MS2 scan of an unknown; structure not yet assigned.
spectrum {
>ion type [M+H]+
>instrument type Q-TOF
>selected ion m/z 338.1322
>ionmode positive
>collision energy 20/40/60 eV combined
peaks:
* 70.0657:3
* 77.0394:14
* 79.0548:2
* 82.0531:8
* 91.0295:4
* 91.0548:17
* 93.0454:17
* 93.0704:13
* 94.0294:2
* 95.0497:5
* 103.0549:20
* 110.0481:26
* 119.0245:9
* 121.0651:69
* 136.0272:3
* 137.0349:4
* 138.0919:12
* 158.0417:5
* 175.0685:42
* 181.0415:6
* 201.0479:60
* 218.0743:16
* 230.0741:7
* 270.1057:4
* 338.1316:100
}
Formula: C16H17F2N3O3
Smiles: O=C(Nc1cccc(OCC(F)F)n1)N1CCCC1c1ccco1
